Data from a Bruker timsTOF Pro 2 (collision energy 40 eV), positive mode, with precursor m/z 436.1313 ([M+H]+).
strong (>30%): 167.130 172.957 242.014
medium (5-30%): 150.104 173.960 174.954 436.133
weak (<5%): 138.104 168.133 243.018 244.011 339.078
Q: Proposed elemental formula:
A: C20H23Cl2N5O2
Q: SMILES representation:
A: O=C(NCc1nnc2n1CCCCC2)C1CCCN1C(=O)c1cc(Cl)ccc1Cl
